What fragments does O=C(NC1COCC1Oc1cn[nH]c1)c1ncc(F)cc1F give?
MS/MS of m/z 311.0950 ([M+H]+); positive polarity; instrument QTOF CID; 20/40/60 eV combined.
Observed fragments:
114.015 100
142.010 59
135.056 47
311.096 38
159.037 27
153.066 26
107.061 25
293.085 13
80.050 12
141.026 12
123.056 11
249.059 9
Collision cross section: 165.1
